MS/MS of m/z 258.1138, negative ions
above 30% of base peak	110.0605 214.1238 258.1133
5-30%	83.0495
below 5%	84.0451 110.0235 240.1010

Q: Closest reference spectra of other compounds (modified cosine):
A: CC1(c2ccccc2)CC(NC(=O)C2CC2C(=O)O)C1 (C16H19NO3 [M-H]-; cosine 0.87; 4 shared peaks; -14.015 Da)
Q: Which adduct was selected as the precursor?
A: [M-H]-
Q: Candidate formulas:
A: C6H19FN5O3P (+0.5 ppm), C15H17NO3 (+0.9 ppm), C8H17N7OS (-1.7 ppm), C8H14FN7O2 (+6.9 ppm), C9H19F2NO5 (-7.9 ppm); 13 CHNOPSFCl formulas within 10 ppm
Q: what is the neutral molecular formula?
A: C15H17NO3
Q: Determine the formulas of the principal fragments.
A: 214.1238 C14H16NO-; 110.0605 C6H8NO-; 83.0495 C5H7O-
Q: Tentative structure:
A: O=C(O)C1CC1C(=O)NC1CC(c2ccccc2)C1
Q: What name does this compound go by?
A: 2-[(3-phenylcyclobutyl)carbamoyl]cyclopropane-1-carboxylic acid
Q: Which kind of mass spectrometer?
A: Bruker timsTOF Pro 2
Q: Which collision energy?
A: stepped 20/40/60 eV
Q: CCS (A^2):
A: 186.6
